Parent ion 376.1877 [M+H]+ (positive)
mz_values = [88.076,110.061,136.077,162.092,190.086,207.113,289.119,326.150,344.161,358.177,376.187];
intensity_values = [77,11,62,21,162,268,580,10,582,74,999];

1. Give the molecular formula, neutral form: C19H25N3O5
2. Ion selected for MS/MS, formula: C19H26N3O5+
3. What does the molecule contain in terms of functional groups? amide, lactam, methoxy, benzene ring
4. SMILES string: COCCN1CC(C(=O)NC2CCN(c3ccccc3OC)C2=O)CC1=O
5. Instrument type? Bruker timsTOF Pro 2
6. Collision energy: 20 eV
7. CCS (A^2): 184.7
